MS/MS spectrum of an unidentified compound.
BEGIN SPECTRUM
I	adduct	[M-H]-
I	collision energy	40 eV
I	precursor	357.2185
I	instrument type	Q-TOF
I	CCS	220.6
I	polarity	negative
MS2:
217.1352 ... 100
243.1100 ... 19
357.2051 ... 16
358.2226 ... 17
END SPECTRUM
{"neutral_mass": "358.2256", "precursor_ion": "C21H29N2O3-", "fragments": "217.1352 C13H17N2O-", "formula": "C21H30N2O3", "rdbe": "8", "groups": "amide, benzene ring", "smiles": "N(C(=O)C1CCCCC1)c1cccc(NC(=O)C(C)C2CCOCC2)c1"}
